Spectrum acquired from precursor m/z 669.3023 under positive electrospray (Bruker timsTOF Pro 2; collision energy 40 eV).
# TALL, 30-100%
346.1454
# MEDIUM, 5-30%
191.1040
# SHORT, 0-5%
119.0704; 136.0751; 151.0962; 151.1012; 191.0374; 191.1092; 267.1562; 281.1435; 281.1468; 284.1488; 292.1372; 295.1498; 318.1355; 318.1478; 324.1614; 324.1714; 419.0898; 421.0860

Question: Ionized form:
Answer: [2M+Na]+
Question: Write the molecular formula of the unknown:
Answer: C15H19F2N5O
Question: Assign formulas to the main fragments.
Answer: 346.1454 C15H19F2N5NaO+
Question: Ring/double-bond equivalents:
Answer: 8
Question: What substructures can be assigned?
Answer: methoxy, benzene ring, piperidine, aryl fluoride
Question: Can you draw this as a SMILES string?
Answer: COC1CCN(c2nnnn2Cc2cc(F)ccc2F)CC1C
